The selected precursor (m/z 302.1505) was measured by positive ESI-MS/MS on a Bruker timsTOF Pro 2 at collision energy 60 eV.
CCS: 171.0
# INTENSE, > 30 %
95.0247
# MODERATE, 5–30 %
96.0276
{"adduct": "[M+H]+", "formula": "C16H19N3O3", "fragments": "95.0247 C4H3N2O+", "smiles": "CC(C)n1cc(C(=O)N2CCOc3cc(O)ccc3C2)cn1", "name": "4-[1-(propan-2-yl)-1H-pyrazole-4-carbonyl]-2,3,4,5-tetrahydro-1,4-benzoxazepin-8-ol"}
